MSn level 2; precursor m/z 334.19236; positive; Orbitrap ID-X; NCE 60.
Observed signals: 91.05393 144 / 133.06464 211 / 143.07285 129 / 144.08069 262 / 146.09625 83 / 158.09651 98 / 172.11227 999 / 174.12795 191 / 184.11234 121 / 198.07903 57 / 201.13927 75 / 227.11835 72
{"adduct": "[M+H]+", "neutral_mass": "333.1841", "precursor_ion": "C21H24N3O+", "formula": "C21H23N3O", "rdbe": "12", "groups": "urea, benzene ring, indole", "smiles": "CCn1cc2c3c(cccc31)CN(C(=O)NCc1ccccc1)CC2", "name": "N-benzyl-1-ethyl-1,3,4,6-tetrahydro-5H-azepino[5,4,3-cd]indole-5-carboxamide"}
